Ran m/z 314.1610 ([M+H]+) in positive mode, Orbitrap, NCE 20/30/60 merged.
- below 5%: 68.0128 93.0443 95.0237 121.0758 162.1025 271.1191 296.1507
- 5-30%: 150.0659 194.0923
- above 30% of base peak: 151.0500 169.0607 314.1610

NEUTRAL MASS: 313.1539
PRECURSOR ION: C16H20N5O2+
FRAGMENTS: 194.0923 C9H12N3O2+; 151.0500 C7H7N2O2+; 150.0659 C7H8N3O+; 95.0237 C4H3N2O+; 68.0128 C3H2NO+
FORMULA: C16H19N5O2
RDBE: 10
GROUPS: amide, aniline nitrogen, pyridine, piperazine, pyrazole
SMILES: O=C(c1cc2n(n1)CCCO2)N1CCN(c2ccccn2)CC1
